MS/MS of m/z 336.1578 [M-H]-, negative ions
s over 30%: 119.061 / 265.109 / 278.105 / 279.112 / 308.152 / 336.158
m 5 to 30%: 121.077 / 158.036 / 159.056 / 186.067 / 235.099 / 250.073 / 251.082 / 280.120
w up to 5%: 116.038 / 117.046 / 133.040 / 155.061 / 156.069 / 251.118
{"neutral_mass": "337.1651", "formula": "C17H19N7O", "fragments": "186.067 C10H8N3O-, 133.040 C7H5N2O-, 121.077 C7H9N2-, 119.061 C7H7N2-, 116.038 C7H4N2-", "groups": "amide, benzene ring, imidazole", "smiles": "CCn1nnnc1-c1cccc(NC(=O)c2cnc3n2CCCC3)c1", "instrument": "Orbitrap ID-X", "collision_energy": "NCE 30"}
